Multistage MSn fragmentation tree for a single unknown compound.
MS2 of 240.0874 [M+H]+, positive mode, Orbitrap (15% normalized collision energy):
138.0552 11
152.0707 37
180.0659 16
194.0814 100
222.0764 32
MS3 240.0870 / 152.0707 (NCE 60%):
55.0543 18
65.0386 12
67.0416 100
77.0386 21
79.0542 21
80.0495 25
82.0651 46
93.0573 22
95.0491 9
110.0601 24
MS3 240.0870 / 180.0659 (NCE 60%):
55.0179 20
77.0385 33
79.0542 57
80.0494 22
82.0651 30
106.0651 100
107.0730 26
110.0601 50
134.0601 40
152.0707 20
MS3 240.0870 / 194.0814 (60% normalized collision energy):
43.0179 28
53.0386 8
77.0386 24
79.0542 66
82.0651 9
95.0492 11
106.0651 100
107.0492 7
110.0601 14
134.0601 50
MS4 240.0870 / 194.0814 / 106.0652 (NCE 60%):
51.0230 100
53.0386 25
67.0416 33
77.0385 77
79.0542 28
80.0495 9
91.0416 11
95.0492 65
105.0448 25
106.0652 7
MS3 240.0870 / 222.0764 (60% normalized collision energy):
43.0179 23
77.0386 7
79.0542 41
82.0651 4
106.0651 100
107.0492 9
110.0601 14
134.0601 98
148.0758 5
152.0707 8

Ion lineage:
C11H14NO5+, minus C3H4O3 gives C8H10NO2+
C11H14NO5+, minus C2H4O2 gives C9H10NO3+
C11H14NO5+, minus CH2O2 gives C10H12NO3+, minus C3H4O3 gives C7H8N+
C11H14NO5+, minus H2O gives C11H12NO4+
Formula: C11H13NO5
Class: Organic oxygen compounds > Organooxygen compounds > Carbonyl compounds
Smiles: CC(=O)c1[nH]cc(CCC(=O)O)c1CC(=O)O
